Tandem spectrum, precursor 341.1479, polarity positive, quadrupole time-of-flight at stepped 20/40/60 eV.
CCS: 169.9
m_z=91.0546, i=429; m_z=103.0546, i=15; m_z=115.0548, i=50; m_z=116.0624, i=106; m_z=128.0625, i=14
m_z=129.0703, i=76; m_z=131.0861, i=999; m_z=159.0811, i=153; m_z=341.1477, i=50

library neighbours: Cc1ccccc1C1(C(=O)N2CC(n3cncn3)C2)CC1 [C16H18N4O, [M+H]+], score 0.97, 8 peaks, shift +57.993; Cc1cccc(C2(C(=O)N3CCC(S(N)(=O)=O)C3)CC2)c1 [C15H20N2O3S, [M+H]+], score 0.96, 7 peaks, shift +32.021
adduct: [M+H]+
neutral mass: 340.1399
formula: C17H19F3N2O2
smiles: Cc1ccccc1C1(C(=O)N2CC(C(N)=O)C(C(F)(F)F)C2)CC1
